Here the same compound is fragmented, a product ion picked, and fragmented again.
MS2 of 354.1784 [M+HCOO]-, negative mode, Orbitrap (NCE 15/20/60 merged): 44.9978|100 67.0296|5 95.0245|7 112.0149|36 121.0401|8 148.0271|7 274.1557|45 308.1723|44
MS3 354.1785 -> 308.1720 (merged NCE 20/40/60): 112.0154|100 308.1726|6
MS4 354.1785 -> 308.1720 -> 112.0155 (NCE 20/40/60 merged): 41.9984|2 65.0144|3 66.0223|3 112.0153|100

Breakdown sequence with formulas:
C15H24N5O5- -(CH2O2)-> C14H22N5O3- -(C11H20N2O)-> C3H2N3O2-
Molecular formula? C14H23N5O3. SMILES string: CC(C)(CNC(=O)CCn1cc([N+](=O)[O-])cn1)N1CCCC1.
